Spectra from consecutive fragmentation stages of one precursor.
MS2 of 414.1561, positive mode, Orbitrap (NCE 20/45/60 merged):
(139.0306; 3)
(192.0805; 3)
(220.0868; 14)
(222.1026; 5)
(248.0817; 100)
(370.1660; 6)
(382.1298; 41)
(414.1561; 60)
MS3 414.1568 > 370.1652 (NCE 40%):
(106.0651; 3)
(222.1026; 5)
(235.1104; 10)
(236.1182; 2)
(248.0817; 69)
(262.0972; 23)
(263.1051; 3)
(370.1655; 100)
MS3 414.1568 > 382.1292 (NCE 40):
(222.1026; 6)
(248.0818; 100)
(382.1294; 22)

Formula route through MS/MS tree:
C23H20N5O3+ -(CO2)-> C22H20N5O+
C23H20N5O3+ -(CH4O)-> C22H16N5O2+
- Precursor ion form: [M+H]+
- Assigned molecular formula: C23H19N5O3
- Candidate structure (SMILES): COC(=O)Nc1ccc(NC(=O)c2cn(-c3ccccc3)nc2-c2cccnc2)cc1
